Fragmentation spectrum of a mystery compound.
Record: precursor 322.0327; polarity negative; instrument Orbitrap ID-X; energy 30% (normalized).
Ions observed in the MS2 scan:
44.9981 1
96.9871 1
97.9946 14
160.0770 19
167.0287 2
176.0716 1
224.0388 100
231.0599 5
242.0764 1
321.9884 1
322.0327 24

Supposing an [M-H]- ion, M works out to 322.0327 + 1.0073 = 323.0400 Da.
Candidates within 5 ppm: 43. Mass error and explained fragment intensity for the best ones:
C13H13N3O3S2 +0.4 ppm, 100%
C8H20Cl2N3O2PS +2.7 ppm, 97%
C10H14FN3O4S2 -3.1 ppm, 95%
C10H11F2N3O5S +3.8 ppm, 95%
C7H16Cl2FN5O2S +4.3 ppm, 94%
best_formula=C13H13N3O3S2 ppm_error=+0.4 rdbe=9
Working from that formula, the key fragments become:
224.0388 C10H10NO3S-, loss of C3H2N2S
160.0770 C10H10NO-, loss of C3H2N2O2S2
97.9946 C3H2N2S-, loss of C10H10NO3S
Substructures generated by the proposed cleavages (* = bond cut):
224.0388 *S(=O)(=O)c1ccc(NC(=O)C2CC2)cc1
160.0770 *c1ccc(NC(=O)C2CC2)cc1
97.9946 *Nc1nccs1
It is N-[4-(1,3-thiazol-2-ylsulfamoyl)phenyl]cyclopropanecarboxamide, C13H13N3O3S2; SMILES string O=S(=O)(Nc1nccs1)c1ccc(NC(=O)C2CC2)cc1.
